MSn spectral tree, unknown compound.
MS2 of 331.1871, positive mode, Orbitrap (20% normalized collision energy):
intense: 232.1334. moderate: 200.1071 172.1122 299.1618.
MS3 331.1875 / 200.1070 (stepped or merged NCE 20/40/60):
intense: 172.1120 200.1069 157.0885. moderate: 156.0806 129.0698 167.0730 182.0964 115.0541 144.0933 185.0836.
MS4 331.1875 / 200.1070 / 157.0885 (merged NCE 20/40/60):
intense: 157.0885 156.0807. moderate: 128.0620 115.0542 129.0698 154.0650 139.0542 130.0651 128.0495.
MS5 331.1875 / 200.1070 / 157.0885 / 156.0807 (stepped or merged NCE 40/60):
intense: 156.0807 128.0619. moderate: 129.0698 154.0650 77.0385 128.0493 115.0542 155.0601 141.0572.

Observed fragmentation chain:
C16H23N6O2+, minus C3H9N5O gives C13H14NO+, minus C2H3O gives C11H11N+, minus H gives C11H10N+
Question: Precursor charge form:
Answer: [M+H]+
Question: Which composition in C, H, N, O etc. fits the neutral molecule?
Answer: C16H22N6O2
Question: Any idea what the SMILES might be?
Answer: COC(=O)N1CCCC(Nc2nnn(C)n2)c2cc(C)cc(C)c21
